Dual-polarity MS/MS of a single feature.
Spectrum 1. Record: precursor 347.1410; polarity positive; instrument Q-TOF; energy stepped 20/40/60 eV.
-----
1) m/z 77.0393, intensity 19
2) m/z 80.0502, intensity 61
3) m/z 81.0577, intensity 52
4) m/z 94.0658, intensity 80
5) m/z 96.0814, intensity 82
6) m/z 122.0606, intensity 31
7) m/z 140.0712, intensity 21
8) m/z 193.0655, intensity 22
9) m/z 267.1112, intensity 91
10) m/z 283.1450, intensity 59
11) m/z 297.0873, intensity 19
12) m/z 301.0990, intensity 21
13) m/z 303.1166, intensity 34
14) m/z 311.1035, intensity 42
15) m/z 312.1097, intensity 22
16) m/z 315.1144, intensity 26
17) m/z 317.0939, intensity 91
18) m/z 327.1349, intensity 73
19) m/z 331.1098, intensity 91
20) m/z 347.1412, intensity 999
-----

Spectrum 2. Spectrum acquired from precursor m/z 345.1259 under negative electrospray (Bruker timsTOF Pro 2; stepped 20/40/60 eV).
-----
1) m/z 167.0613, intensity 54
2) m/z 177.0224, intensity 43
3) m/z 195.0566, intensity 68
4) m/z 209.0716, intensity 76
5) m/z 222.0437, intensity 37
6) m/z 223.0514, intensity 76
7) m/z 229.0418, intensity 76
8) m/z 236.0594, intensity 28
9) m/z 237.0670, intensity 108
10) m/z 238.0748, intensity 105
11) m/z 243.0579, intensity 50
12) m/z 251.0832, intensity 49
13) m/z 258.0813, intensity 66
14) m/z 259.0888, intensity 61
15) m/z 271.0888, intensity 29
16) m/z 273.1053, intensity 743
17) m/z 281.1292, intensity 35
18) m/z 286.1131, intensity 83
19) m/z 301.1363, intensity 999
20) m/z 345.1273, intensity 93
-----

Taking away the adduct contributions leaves 346.1337 from 347.1410 as [M+H]+, 346.1332 from 345.1259 as [M-H]-.
FORMULA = C18H19FN2O4
FRAGMENTS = from the [M-H]- precursor, 301.1363 C17H18FN2O2-, 286.1131 C16H15FN2O2-, 273.1053 C15H14FN2O2-, 238.0748 C14H10N2O2-, 237.0670 C14H9N2O2-
SMILES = COc1cc(F)c(C=Cc2ncc(C(=O)O)c(C(C)C)n2)cc1OC
NAME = 2-[2-(2-fluoro-4,5-dimethoxyphenyl)ethenyl]-4-(propan-2-yl)pyrimidine-5-carboxylic acid
